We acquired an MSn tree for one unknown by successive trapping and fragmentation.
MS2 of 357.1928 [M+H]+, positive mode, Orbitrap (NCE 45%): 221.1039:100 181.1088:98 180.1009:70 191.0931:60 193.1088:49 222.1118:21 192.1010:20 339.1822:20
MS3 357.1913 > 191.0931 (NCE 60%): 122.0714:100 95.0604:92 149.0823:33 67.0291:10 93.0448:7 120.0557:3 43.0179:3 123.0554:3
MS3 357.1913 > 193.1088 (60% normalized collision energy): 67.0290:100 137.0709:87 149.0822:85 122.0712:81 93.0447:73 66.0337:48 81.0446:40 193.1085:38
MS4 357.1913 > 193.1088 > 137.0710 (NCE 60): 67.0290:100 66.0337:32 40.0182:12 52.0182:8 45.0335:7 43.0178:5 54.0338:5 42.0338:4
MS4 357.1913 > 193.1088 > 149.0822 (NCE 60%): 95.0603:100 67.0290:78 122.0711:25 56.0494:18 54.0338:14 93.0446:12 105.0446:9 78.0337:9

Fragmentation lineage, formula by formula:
C19H25N4O3+ -(C10H14O2)-> C9H11N4O+
C19H25N4O3+ -(C10H12O2)-> C9H13N4O+ -(C2H4N2)-> C7H9N2O+
C19H25N4O3+ -(C10H12O2)-> C9H13N4O+ -(C2H4O)-> C7H9N4+
{"formula": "C19H24N4O3", "smiles": "CC(C)c1ccc(OCC(=O)Nc2cc(N3CCOCC3)ncn2)cc1"}
